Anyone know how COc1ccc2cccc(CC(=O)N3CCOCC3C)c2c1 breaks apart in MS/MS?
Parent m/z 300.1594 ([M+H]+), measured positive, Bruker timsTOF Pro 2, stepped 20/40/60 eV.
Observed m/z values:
171.081 100 C12H11O+
102.092 46 C5H12NO+
128.062 32 C10H8+
300.160 18 C18H22NO3+
156.057 9 C11H8O+
Ion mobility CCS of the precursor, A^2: 169.6
